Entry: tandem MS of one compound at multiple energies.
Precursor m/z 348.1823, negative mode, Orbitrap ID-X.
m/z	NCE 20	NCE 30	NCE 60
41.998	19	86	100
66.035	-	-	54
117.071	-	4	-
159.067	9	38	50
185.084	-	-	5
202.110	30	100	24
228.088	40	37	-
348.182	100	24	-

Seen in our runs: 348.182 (C20H22N5O-) tops the low-energy scan, 41.998 (CNO-) tops the high-energy scan.
{"adduct": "[M-H]-", "fragments": "228.088 C11H10N5O-; 202.110 C10H12N5-; 159.067 C8H7N4-; 66.035 C4H4N-; 41.998 CNO-", "formula": "C20H23N5O", "smiles": "CCC(C(=O)NCCNc1ccc(-n2cccc2)nn1)c1ccccc1"}
